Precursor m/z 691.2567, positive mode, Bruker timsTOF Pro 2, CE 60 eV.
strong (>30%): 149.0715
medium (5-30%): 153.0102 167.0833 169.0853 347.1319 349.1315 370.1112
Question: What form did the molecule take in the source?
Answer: [2M+H]+
Question: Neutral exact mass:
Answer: 345.1244
Question: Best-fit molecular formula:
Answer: C18H20ClN3O2
Question: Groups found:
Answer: amide; benzene ring; pyrrolidine; pyrazole; aryl chloride
Question: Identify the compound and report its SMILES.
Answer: Cn1nc(C(=O)N2CCC(Oc3ccccc3Cl)C2)cc1C1CC1
Question: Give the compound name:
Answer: 3-[3-(2-chlorophenoxy)pyrrolidine-1-carbonyl]-5-cyclopropyl-1-methyl-1H-pyrazole
